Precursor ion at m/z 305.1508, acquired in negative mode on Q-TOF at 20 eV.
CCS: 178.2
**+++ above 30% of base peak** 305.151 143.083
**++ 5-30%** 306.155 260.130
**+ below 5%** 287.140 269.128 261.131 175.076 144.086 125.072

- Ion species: [M-H]-
- Assigned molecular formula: C16H22N2O4
- Top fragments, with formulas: 287.140 C16H19N2O3-, 260.130 C15H18NO3-, 143.083 C6H11N2O2-
- Top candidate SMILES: COc1ccc(CCC(=O)N2CCCC(O)(C(N)=O)C2)cc1
